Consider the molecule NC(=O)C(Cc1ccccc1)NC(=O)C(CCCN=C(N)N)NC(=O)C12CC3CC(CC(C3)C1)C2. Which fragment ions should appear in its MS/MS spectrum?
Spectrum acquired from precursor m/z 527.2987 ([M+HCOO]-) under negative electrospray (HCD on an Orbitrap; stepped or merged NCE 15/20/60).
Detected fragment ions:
130.0979:4 178.1232:6[C11H16NO-] 242.1291:9[C14H16N3O-] 259.1551:3 272.1393:7[C15H18N3O2-] 275.1750:2 292.2019:24[C16H26N3O2-] 330.2049:4 421.2599:11[C25H33N4O2-] 481.2911:100[C26H37N6O3-]
